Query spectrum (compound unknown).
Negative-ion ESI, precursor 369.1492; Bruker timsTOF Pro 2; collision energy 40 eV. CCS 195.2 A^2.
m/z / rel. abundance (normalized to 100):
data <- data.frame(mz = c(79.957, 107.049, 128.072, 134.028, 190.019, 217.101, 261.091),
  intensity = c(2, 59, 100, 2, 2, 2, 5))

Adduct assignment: [M-H]-
So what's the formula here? C17H26N2O5S
Structure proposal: CCC(CNS(=O)(=O)N1CCC(C(=O)O)CC1)Oc1cccc(C)c1
